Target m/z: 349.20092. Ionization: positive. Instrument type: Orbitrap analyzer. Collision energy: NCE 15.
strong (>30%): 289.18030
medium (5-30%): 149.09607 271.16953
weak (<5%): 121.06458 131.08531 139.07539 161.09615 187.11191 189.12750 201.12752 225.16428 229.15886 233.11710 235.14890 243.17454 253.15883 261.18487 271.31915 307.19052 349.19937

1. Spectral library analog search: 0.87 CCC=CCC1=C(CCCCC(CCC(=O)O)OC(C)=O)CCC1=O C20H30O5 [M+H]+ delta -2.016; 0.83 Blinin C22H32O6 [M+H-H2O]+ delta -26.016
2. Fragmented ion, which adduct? [M+H]+
3. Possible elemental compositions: C20H28O5 (-0.1 ppm), C16H24F4N4 (-0.2 ppm), C15H28F4O4 (+3.7 ppm), C21H29FOS (+3.8 ppm), C13H25FN6O4 (+4.3 ppm); 18 CHNOPSFCl formulas within 5 ppm
4. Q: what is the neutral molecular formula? C20H28O5
5. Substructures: ester; lactone; ketone
6. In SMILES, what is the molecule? CCC=CCC1C(=O)C=CC1(CCCCC1CCC(=O)O1)OC(C)=O
